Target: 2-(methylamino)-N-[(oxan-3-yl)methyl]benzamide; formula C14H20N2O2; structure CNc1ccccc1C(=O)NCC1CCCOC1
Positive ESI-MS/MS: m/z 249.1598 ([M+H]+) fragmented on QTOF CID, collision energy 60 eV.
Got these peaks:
# m/e Height label
77.0392 100 C6H5+
116.0502 42 C8H6N+
106.0657 34 C7H8N+
91.0549 34 C7H7+
79.0549 28 C6H7+
89.0392 17 C7H5+
134.0606 13 C8H8NO+
91.0423 6 C6H5N+
105.0348 4 C7H5O+
132.0446 4 C8H6NO+
104.0503 2 C7H6N+
